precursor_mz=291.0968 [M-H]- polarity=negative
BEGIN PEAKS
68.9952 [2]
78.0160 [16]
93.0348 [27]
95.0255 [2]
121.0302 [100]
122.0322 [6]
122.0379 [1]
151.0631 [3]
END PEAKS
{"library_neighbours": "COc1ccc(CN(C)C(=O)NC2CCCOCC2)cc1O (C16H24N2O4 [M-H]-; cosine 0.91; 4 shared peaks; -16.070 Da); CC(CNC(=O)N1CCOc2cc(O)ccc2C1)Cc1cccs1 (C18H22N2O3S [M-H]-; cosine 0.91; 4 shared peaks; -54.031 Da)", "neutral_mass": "292.1035", "formula": "C12H15F3N2O3", "fragments": "93.0348 C6H5O-; 78.0160 C2H2F2N-", "smiles": "COc1ccc(CN(C)C(=O)NCC(F)(F)F)cc1O", "instrument": "Bruker timsTOF Pro 2", "collision_energy": "60 eV", "ccs": "163.4"}
